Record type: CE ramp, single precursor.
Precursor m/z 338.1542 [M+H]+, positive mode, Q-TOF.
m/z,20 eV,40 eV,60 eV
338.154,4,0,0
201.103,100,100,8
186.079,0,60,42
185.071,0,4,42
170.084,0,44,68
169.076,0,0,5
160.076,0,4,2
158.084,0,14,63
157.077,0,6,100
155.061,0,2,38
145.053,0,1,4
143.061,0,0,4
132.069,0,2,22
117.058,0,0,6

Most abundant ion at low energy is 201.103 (C12H13N2O+); at high energy it is 157.077 (C10H9N2+).
Q: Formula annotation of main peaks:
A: 201.103 C12H13N2O+; 186.079 C11H10N2O+; 185.071 C11H9N2O+; 158.084 C10H10N2+; 157.077 C10H9N2+; 155.061 C10H7N2+
Q: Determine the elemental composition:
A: C16H23N3O3S
Q: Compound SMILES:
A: CCCCS(=O)(=O)NC(c1ccc(OC)cc1)c1nccn1C
